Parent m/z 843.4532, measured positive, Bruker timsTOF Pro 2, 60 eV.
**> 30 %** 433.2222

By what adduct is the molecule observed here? [2M+Na]+. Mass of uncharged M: 410.2318. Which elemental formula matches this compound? C23H30N4O3.
